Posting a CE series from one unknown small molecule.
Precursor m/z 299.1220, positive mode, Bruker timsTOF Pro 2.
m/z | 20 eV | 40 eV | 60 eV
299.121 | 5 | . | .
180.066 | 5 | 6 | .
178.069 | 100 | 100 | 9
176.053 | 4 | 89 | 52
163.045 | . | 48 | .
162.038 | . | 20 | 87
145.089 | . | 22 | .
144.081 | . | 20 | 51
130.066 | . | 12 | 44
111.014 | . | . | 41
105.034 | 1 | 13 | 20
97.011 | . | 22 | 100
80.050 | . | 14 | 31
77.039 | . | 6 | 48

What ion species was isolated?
[M+H]+
Which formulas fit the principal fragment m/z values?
178.069 C10H12NS+; 176.053 C10H10NS+; 163.045 C9H9NS+; 162.038 C9H8NS+; 145.089 C10H11N+; 144.081 C10H10N+; 130.066 C9H8N+; 111.014 C5H5NS+
State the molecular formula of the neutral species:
C17H18N2OS
SMILES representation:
c1cccc(C(=O)NC(c2nc(C3CC3)cs2)C2CC2)c1
Which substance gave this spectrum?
N-[cyclopropyl(4-cyclopropyl-1,3-thiazol-2-yl)methyl]benzamide
